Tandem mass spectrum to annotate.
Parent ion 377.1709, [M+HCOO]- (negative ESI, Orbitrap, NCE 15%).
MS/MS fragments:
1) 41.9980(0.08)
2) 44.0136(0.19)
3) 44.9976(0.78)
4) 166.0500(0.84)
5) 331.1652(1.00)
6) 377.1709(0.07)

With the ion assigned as [M+HCOO]-, the free molecule has mass 377.1709 - 44.9982 = 332.1727.
Note: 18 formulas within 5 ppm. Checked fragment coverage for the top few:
C13H25ClN6O2 -0.2 ppm, 100%
C12H25N6O3P +0.4 ppm, 100%
C11H21FN8O3 +1.9 ppm, 100%
C18H24N2O4 -2.7 ppm, 100%
Equal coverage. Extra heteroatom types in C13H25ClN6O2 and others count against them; C18H24N2O4 stands (-2.7 ppm, RDBE 8).
With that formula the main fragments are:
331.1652 C18H23N2O4-, loss of formic acid from the adduct (CH2O2)
166.0500 C8H8NO3-, loss of C11H17NO3
44.0136 CH2NO-, loss of C18H23NO5
41.9980 CNO-, loss of C18H25NO5; cyanate
The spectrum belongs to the C18H24N2O4 compound CCCCOc1ccc(NC(=O)NCCC(O)c2ccoc2)cc1.
